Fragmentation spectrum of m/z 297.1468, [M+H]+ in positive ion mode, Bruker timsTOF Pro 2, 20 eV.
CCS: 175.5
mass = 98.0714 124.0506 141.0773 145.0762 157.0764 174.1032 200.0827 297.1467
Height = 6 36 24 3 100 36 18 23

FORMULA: C15H16N6O
GROUPS: urea; benzene ring; imidazole; pyrazole
NAME: 3-(1-methyl-1H-pyrazol-3-yl)-1-[(5-phenyl-1H-imidazol-2-yl)methyl]urea
SMILES: Cn1ccc(NC(=O)NCc2ncc(-c3ccccc3)[nH]2)n1
